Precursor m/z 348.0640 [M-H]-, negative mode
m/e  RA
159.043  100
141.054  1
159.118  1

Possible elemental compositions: C9H20ClN3O7S (+0.7 ppm), C13H14F3N3O3S (+1.4 ppm), C8H18ClFN5O5P (-1.5 ppm), C11H16F5N3S2 (+2.0 ppm), C12H19ClF3NO3S (-3.9 ppm); 104 CHNOPSFCl formulas within 10 ppm
What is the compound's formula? C13H14F3N3O3S
Annotated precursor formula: C13H13F3N3O3S-
Note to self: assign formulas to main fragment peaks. 159.043 C8H6F3-
What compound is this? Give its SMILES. CCCn1c(O)nnc1S(=O)(=O)Cc1ccccc1C(F)(F)F
Instrument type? Bruker timsTOF Pro 2
Collision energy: 40 eV
CCS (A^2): 168.6
